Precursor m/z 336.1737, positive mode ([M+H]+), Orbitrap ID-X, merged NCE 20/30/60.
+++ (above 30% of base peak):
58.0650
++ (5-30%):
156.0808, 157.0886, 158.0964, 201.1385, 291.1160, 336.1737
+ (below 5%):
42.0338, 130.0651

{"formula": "C17H25N3O2S", "precursor_ion": "C17H26N3O2S+", "class": "Tryptamines and derivatives", "smiles": "CN(C)CCc1c[nH]c2ccc(CS(=O)(=O)N3CCCC3)cc12", "name": "Almotriptan"}
